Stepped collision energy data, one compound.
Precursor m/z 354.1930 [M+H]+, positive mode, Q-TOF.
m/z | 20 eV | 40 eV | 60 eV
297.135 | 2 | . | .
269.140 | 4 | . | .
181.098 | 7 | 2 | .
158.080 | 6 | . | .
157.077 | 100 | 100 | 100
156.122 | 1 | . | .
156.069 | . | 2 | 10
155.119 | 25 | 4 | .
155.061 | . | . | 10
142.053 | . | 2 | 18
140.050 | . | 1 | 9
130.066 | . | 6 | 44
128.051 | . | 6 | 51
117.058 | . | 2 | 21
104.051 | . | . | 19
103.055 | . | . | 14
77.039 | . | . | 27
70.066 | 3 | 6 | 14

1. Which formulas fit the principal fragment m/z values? 157.077 C10H9N2+, 156.069 C10H8N2+, 155.119 C8H15N2O+, 142.053 C9H6N2+, 128.051 C9H6N+, 104.051 C7H6N+, 77.039 C6H5+, 70.066 C4H8N+
2. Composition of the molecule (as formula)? C19H23N5O2
3. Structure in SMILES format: O=C(NC1CC1)C1CCCN1C(=O)NCc1cnn(-c2ccccc2)c1
